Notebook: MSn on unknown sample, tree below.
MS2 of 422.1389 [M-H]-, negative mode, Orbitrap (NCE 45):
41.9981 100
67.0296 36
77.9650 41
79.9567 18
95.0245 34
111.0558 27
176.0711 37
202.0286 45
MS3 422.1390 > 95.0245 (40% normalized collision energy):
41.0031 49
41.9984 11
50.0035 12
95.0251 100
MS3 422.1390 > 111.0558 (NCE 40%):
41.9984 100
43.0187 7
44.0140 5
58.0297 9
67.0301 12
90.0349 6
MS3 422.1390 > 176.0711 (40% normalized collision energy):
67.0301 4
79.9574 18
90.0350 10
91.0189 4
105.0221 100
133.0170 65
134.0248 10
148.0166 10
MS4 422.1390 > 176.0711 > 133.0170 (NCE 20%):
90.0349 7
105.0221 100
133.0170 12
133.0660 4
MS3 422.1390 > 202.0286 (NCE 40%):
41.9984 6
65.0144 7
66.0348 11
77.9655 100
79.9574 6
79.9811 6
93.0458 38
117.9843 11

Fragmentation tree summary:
C19H24N3O6S- -(C15H21NO5S)-> C4H3N2O-
C19H24N3O6S- -(C14H17NO5S)-> C5H7N2O-
C19H24N3O6S- -(C9H14N2O4S)-> C10H10NO2- -(C3H7)-> C7H3NO2-
C19H24N3O6S- -(C13H16O3)-> C6H8N3O3S-
Formula	C19H25N3O6S
Smiles	CCCOc1ccc(C(=O)NS(=O)(=O)c2cnn3c2OCCC3)c(OCCC)c1
